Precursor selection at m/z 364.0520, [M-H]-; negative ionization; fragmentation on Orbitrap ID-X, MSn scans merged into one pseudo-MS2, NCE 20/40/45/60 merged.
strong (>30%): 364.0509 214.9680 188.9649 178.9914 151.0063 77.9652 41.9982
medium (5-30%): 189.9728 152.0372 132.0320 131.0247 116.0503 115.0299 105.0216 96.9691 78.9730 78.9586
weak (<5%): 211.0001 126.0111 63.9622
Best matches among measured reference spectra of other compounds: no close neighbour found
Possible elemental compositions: C13H14ClF2N3O5 (+0.7 ppm), C16H16ClN3O3S (-2.2 ppm), C13H11N5O8 (-4.1 ppm), C9H7F4N9O3 (-4.2 ppm), C9H21ClN3O6PS (+4.3 ppm); 68 CHNOPSFCl formulas within 5 ppm
Candidate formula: C16H16ClN3O3S
Ion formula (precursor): C16H15ClN3O3S-
Assigned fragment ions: 214.9680 C7H4ClN2O2S-, 178.9914 C7H3N2O2S-, 151.0063 C7H4ClN2-, 77.9652 NO2S-, 41.9982 CNO-
Neutral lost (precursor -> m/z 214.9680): C9H11NO
Key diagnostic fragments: 41.9982 = cyanate
Write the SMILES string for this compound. CC1Cc2ccccc2N1NC(=O)c1ccc(Cl)c(S(N)(=O)=O)c1
Any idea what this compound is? Indapamide
